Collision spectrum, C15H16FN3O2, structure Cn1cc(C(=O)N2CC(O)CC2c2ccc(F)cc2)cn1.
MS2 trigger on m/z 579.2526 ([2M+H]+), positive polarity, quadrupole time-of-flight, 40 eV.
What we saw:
109.040 ... 100; 168.076 ... 8; 168.080 ... 6; 194.092 ... 9
